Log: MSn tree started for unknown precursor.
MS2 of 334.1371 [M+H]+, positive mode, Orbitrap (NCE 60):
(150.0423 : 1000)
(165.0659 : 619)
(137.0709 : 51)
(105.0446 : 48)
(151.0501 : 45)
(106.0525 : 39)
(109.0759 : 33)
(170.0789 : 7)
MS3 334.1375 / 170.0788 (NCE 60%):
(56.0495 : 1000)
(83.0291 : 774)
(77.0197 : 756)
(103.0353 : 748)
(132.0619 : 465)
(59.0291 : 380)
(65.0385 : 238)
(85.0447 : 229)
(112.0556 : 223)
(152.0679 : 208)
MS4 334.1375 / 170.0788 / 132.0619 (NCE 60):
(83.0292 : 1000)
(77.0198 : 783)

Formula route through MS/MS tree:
C14H19F3N3O3+, minus C8H8N2O2 gives C6H11F3NO+, minus FH3O gives C6H8F2N+
Formula: C14H18F3N3O3
Smiles: COc1ncc(C)cc1NC(=O)N1CCC(O)(C(F)(F)F)CC1
Name: 4-hydroxy-N-(2-methoxy-5-methylpyridin-3-yl)-4-(trifluoromethyl)piperidine-1-carboxamide
